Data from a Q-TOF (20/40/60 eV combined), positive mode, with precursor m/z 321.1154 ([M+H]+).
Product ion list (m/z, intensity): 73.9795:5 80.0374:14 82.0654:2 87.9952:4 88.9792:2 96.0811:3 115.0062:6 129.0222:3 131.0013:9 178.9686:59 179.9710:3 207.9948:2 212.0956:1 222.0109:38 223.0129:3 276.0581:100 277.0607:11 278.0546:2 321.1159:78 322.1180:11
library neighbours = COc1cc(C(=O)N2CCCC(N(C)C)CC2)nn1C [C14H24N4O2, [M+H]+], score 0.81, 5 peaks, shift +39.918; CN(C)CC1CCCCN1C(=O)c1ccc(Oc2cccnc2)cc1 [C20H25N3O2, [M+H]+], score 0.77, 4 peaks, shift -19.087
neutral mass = 320.1074
formula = C12H21ClN4O2S
neutral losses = C2H7N (dimethylamine or ethylamine) to 276.0581
smiles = CN(C)C1CCCN(S(=O)(=O)c2c(Cl)cnn2C)CC1
